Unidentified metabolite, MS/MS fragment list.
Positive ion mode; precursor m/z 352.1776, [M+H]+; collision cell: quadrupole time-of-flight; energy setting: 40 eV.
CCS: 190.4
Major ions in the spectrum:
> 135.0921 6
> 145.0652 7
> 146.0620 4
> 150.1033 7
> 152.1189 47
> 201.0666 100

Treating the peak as [M+H]+ leaves a neutral of 352.1776 - 1.0073 = 351.1703 Da.
The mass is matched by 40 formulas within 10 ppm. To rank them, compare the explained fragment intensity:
C14H24F3N5S -0.4 ppm, 100%
C16H22FN5O3 -1.0 ppm, 100%
C19H21N5O2 +2.3 ppm, 100%
C14H22ClN9 +4.7 ppm, 100%
C19H21N5O2 and C14H22ClN9 explain the fragments about equally well. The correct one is C19H21N5O2 (+2.3 ppm, RDBE 12).
Fragment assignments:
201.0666 C11H9N2O2+, loss of C8H13N3
152.1189 C8H14N3+, loss of C11H8N2O2
150.1033 C8H12N3+, loss of C11H10N2O2
135.0921 C8H11N2+, loss of C11H11N3O2
Likely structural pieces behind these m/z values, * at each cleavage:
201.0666 *C(=O)c1cc(-c2cccc(OC)c2)n[nH]1
152.1189 *N1CCC(c2ncc[nH]2)CC1
150.1033 *N1CCC(c2ncc[nH]2)CC1
135.0921 *CCC(CC*)c1ncc[nH]1
The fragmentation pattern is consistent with COc1cccc(-c2cc(C(=O)N3CCC(c4ncc[nH]4)CC3)[nH]n2)c1, formula C19H21N5O2.
